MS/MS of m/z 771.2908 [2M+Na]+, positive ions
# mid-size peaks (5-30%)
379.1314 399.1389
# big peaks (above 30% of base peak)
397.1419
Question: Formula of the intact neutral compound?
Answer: C19H23ClN4O2
Question: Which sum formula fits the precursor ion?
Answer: C38H46Cl2N8NaO4+
Question: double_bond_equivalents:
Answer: 10
Question: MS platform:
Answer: Bruker timsTOF Pro 2
Question: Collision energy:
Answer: stepped 20/40/60 eV
Question: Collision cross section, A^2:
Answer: 266.4
